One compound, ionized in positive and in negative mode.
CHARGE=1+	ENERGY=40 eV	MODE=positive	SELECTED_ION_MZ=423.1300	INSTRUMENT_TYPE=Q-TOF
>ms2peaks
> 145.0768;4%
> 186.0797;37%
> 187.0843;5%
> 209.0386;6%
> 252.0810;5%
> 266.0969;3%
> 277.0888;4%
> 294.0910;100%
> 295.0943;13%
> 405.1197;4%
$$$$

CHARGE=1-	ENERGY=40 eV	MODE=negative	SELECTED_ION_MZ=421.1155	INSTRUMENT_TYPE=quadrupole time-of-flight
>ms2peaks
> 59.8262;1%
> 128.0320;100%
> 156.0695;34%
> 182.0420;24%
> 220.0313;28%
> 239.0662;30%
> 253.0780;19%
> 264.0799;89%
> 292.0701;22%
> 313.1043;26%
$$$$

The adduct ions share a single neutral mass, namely 422.1227 from 423.1300 as [M+H]+, 422.1228 from 421.1155 as [M-H]-.
formula: C19H20F2N4O3S
fragments: from the [M+H]+ precursor, 405.1197 C19H19F2N4O2S+, 294.0910 C13H16N3O3S+
smiles: c1cc2c(cc1S(=O)(=O)N(C)C)nc(CCC(=O)Nc1ccc(F)c(F)c1)n2C
